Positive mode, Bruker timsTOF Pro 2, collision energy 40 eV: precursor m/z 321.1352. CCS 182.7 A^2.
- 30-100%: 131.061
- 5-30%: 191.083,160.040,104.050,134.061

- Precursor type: [M+H]+
- Exact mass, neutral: 320.1273
- Anyone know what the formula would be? C18H16N4O2
- Product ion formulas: 191.083 C10H11N2O2+; 160.040 C9H6NO2+; 131.061 C8H7N2+
- What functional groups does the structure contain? amide, benzene ring, pyridine, furan, imidazole
- Tentative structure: Cc1ccc2oc(C(=O)N(C)Cc3nc4ccccc4[nH]3)cc2n1
